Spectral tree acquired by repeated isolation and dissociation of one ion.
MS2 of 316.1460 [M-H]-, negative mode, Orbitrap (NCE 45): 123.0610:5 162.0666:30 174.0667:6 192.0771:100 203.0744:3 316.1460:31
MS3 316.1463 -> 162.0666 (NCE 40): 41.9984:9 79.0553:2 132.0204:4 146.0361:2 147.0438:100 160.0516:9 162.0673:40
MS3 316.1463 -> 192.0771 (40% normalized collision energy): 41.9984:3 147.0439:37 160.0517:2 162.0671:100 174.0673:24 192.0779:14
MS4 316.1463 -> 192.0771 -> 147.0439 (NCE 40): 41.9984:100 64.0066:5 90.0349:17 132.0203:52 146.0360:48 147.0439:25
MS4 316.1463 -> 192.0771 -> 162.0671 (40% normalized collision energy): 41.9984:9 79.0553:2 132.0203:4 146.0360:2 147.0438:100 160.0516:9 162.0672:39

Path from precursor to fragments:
C17H19FN3O2- -(C9H11FO)-> C8H8N3O-
C17H19FN3O2- -(C8H9F)-> C9H10N3O2- -(C2H5O)-> C7H5N3O-
C17H19FN3O2- -(C8H9F)-> C9H10N3O2- -(CH2O)-> C8H8N3O-
- What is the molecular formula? C17H20FN3O2
- Inferred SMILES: Cc1cc(C(=O)Nc2cc(C3CCOCC3)[nH]n2)cc(C)c1F
